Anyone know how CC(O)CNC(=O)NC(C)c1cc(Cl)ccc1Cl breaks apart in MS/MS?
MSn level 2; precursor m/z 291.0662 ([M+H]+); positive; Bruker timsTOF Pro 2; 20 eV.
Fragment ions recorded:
76.077 1.000 C3H10NO+, 101.071 0.045 C4H9N2O+, 172.993 0.269 C8H7Cl2+, 273.056 0.106 C12H15Cl2N2O+, 291.067 0.156 C12H17Cl2N2O2+
CCS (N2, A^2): 163.1
